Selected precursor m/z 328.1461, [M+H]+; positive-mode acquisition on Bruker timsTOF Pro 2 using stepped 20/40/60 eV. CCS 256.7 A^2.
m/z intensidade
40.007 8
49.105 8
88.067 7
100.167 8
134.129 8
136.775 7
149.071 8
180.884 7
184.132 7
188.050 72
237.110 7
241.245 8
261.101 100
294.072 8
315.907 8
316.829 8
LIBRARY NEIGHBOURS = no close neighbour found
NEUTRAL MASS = 327.1383
FORMULA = C18H18FN3O2
RDBE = 11
SMILES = O=C(NC1CN(C(=O)c2c[nH]cc2-c2ccc(F)cc2)C1)C1CC1
